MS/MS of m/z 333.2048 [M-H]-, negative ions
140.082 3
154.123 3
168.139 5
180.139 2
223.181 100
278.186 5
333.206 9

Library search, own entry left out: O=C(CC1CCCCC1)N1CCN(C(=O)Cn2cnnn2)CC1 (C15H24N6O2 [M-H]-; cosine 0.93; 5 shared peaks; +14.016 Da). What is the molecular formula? C16H26N6O2. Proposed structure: O=C(CCC1CCCCC1)N1CCN(C(=O)Cn2cnnn2)CC1. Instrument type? Bruker timsTOF Pro 2. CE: 20 eV. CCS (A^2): 195.0.
